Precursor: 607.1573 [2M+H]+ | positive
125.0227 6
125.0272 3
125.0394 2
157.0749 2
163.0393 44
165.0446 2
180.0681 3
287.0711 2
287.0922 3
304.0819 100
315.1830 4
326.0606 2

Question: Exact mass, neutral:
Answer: 303.0743
Question: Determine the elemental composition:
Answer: C15H13NO6
Question: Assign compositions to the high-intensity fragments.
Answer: 304.0819 C15H14NO6+, 163.0393 C9H7O3+, 125.0227 C6H5O3+
Question: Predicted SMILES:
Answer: O=C(O)c1ccc(CNC(=O)c2cccc3c2OCCO3)o1
Question: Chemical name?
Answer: 5-{[(2,3-dihydro-1,4-benzodioxin-5-yl)formamido]methyl}furan-2-carboxylic acid
Question: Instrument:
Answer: Bruker timsTOF Pro 2
Question: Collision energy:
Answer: 20/40/60 eV combined
Question: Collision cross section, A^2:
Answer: 226.0
